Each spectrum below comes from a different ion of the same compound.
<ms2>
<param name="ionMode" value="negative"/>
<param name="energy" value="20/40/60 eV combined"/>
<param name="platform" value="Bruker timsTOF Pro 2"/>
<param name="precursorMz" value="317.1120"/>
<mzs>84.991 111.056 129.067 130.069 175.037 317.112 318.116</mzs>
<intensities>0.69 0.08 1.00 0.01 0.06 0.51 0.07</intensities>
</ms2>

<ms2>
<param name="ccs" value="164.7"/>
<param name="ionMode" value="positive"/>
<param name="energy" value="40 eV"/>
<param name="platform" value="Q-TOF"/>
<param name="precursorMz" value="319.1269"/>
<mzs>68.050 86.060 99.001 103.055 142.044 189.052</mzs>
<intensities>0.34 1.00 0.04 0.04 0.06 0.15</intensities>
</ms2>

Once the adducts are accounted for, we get 318.1193 from 317.1120 as [M-H]-; 318.1196 from 319.1269 as [M+H]+.
{"formula": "C14H17F3N2O3", "fragments": "from the [M-H]- precursor, 175.037 C8H6F3O-; 129.067 C5H9N2O2-; 111.056 C5H7N2O-; 84.991 CF3O-", "smiles": "O=C(NCCc1ccc(OC(F)(F)F)cc1)C1CC(O)CN1"}
